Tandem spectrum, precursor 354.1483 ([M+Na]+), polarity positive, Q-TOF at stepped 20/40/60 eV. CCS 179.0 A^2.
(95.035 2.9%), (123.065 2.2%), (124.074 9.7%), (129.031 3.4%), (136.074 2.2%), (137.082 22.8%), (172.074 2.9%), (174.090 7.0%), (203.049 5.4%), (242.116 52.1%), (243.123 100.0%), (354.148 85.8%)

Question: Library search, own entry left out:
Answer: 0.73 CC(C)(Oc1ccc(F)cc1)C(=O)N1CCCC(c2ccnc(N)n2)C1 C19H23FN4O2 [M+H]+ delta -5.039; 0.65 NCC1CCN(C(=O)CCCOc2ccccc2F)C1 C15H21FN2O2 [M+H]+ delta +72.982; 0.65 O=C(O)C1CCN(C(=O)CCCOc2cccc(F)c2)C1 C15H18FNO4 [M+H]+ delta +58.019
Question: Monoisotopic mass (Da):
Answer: 331.1584
Question: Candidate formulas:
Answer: C12H22FN7OS (+0.1 ppm), C19H22FNO3 (+2.1 ppm), C19H25NO2S (-4.6 ppm); 39 CHNOPSFCl formulas within 10 ppm
Question: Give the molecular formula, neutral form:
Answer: C19H22FNO3
Question: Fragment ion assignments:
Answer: 243.123 C13H18NNaO2+; 242.116 C13H17NNaO2+; 137.082 C6H12NNaO+
Question: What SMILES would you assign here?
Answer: CN(CCc1ccccc1O)C(=O)C(C)(C)Oc1ccc(F)cc1
